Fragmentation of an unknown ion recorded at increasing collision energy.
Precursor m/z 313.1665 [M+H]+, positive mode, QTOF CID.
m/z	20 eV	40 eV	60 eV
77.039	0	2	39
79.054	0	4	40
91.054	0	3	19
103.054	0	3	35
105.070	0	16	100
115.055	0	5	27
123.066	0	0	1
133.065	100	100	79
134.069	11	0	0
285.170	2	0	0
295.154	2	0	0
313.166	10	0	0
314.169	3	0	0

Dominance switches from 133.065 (C9H9O+) to 105.070 (C8H9+) across the collision energy range.
Interpreted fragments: 133.065 C9H9O+, 115.055 C9H7+, 105.070 C8H9+, 103.054 C8H7+, 91.054 C7H7+, 79.054 C6H7+, 77.039 C6H5+
From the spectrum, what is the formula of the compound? C17H20N4O2
Any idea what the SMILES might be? O=C(C1OCCc2ccccc21)N1CCCCC1c1nc[nH]n1
